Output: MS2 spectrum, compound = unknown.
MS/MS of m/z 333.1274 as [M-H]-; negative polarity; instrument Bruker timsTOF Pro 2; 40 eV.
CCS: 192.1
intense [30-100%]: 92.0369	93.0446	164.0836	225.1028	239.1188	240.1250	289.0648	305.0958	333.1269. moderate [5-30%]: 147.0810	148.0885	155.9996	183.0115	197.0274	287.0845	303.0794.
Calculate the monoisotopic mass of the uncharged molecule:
334.1351
Give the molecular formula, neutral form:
C17H22N2O3S
Key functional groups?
sulfonamide, benzene ring, pyridine
Structure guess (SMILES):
CCOc1cc(C)c(C(C)C)cc1S(=O)(=O)Nc1ccncc1
Known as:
2-ethoxy-4-methyl-5-(propan-2-yl)-N-(pyridin-4-yl)benzene-1-sulfonamide
